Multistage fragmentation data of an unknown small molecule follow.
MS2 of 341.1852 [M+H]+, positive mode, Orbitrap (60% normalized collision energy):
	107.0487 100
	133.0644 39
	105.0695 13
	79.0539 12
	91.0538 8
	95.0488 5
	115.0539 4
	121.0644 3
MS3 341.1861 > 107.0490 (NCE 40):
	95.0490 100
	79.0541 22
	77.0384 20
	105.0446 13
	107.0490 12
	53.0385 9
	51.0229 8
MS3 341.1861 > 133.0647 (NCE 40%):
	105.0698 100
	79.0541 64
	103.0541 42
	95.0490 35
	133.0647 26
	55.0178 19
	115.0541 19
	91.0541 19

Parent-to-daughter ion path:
C20H25N2O3+ -(C13H18N2O2)-> C7H7O+
C20H25N2O3+ -(C11H16N2O2)-> C9H9O+
FORMULA: C20H24N2O3
SMILES: CC(C)Oc1ccccc1CNC(=O)NC1c2ccccc2CC1O
